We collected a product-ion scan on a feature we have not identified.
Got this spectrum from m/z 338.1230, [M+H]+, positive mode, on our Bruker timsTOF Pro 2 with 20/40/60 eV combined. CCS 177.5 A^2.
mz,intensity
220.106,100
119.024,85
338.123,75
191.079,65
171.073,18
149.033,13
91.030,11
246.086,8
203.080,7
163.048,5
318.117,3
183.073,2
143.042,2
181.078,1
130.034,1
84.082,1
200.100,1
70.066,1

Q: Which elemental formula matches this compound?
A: C15H14F3N5O
Q: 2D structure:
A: N#Cc1cc(C(=O)N2CCCC(c3ncc(C(F)(F)F)[nH]3)C2)c[nH]1
Q: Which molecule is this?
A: 4-{3-[5-(trifluoromethyl)-1H-imidazol-2-yl]piperidine-1-carbonyl}-1H-pyrrole-2-carbonitrile
